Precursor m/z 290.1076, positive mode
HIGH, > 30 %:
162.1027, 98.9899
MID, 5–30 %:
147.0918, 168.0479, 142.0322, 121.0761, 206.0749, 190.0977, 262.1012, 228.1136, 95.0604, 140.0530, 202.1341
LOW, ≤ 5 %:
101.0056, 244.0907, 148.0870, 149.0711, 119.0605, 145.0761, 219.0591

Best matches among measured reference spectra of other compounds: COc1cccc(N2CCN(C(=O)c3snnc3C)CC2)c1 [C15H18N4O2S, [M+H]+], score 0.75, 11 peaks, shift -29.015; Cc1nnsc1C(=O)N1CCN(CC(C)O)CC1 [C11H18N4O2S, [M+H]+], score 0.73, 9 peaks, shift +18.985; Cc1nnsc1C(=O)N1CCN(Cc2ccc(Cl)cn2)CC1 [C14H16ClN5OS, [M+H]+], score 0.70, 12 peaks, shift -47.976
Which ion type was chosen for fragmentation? [M+H]+
Monoisotopic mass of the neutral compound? 289.0997
Elemental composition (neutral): C13H15N5OS
Peak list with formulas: 190.0977 C10H12N3O+, 162.1027 C9H12N3+, 147.0918 C9H11N2+, 121.0761 C7H9N2+, 95.0604 C5H7N2+
Structural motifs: amide; pyridine; piperazine
Report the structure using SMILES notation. Cc1nnsc1C(=O)N1CCN(c2ccccn2)CC1
MS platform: Orbitrap ID-X
Collision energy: NCE 20
